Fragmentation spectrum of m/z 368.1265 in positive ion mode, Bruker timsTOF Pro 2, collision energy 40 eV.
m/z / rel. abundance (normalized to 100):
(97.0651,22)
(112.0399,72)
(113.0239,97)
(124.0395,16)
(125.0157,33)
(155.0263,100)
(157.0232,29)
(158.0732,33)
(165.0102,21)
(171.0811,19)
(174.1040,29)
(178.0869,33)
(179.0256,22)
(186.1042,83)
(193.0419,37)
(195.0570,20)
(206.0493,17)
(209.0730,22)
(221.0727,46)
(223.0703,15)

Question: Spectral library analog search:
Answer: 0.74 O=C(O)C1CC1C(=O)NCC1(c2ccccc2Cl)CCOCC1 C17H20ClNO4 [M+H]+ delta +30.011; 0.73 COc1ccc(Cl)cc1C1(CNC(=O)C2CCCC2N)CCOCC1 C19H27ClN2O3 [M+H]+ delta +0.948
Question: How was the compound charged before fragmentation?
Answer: [M+H]+
Question: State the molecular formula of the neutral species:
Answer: C18H22ClNO5
Question: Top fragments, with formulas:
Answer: 155.0263 C8H8ClO+; 113.0239 C5H5O3+; 112.0399 C5H6NO2+
Question: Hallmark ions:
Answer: 125.0157 = chlorobenzyl
Question: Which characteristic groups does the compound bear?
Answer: carboxylic acid; amide; methoxy; benzene ring; aryl chloride
Question: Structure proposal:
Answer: COc1ccc(Cl)cc1C1(CNC(=O)C2CC2C(=O)O)CCOCC1
